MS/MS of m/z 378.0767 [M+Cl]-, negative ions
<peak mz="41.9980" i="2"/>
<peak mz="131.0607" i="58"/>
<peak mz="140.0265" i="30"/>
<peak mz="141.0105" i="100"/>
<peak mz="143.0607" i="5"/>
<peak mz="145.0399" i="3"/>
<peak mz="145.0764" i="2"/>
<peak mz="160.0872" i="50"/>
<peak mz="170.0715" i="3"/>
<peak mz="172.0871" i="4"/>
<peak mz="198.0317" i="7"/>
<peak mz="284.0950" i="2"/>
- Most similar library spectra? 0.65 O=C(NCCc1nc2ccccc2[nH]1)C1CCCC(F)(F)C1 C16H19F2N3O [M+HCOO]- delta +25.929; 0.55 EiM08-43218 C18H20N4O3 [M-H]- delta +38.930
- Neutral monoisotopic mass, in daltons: 343.1088
- Based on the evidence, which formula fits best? C18H18ClN3O2
- What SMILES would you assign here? c1cccc2nc(CCNC(=O)COc3ccc(Cl)cc3C)[nH]c12
- Which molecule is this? N-[2-(1H-benzimidazol-2-yl)ethyl]-2-(4-chloro-2-methylphenoxy)acetamide
- Instrument: Orbitrap ID-X
- Which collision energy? 60% (normalized)
